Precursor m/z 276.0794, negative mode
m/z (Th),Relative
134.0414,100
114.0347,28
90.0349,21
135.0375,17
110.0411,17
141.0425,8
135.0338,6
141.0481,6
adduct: [M-H]-
formula: C13H12FN3O3
smiles: O=C(O)CCNC(=O)c1cnn(-c2ccccc2F)c1
instrument: Bruker timsTOF Pro 2
collision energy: 60 eV
ccs: 172.5
